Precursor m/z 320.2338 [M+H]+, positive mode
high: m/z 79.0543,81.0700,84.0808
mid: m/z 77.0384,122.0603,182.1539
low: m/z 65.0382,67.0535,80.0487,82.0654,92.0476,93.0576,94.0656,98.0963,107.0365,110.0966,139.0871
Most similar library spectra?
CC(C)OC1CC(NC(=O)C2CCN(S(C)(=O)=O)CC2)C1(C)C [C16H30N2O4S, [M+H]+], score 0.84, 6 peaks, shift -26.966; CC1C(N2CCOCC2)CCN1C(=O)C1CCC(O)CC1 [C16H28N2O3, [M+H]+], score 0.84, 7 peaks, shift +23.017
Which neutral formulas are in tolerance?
C11H29N9S (-0.4 ppm), C18H29N3O2 (+1.7 ppm), C16H34NO3P (-3.5 ppm); 10 CHNOPSFCl formulas within 10 ppm
Elemental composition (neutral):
C18H29N3O2
Which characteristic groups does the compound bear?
alcohol; methoxy; secondary amine; tertiary amine; pyridine; piperidine
Structure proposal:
COc1cccc(CNC2CCN(C3CCCCC3O)CC2)n1
Instrument:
Bruker timsTOF Pro 2
Collision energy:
60 eV
CCS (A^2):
171.5
